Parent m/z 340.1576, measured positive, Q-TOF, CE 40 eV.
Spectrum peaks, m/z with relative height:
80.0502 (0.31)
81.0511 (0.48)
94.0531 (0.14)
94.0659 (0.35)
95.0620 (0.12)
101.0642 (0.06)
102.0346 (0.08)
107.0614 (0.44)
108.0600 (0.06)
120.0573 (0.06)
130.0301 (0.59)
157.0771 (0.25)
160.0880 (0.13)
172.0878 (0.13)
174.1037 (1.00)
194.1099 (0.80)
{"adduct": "[M+H]+", "candidate_formulas": "C18H18FN5O (+2.3 ppm), C12H20F3N5O3 (-4.4 ppm), C14H27Cl2N3O2 (+6.8 ppm), C16H28Cl2FNO (-8.5 ppm), C9H22ClN9O3 (-9.1 ppm); 41 CHNOPSFCl formulas within 10 ppm", "formula": "C18H18FN5O", "precursor_ion": "C18H19FN5O+", "smiles": "c1(C#N)ccc(C(=O)NCC2CC(F)CN2Cc2ncccn2)cc1"}
